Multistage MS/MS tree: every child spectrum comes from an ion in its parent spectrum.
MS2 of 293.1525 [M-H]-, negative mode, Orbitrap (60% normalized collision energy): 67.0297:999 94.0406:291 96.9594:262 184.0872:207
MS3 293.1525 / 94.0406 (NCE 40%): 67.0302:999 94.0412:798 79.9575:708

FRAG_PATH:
C16H17N6-, minus C12H13N3 gives C4H4N3-
Deduce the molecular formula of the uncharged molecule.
C16H18N6
Give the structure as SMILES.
n1ccc(N)nc1CNc1ncnc2ccc(C(C)C)cc12
